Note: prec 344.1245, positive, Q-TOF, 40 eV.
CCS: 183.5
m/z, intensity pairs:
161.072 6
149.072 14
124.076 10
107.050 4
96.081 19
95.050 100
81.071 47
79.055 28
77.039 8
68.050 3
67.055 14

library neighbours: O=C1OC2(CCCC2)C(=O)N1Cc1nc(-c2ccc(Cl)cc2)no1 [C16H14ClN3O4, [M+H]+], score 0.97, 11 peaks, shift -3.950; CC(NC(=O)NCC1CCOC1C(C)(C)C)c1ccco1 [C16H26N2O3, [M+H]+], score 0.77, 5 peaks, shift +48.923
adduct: [M+H]+
formula: C17H17N3O5
smiles: COc1cccc(-c2noc(CN3C(=O)OC4(CCCC4)C3=O)n2)c1
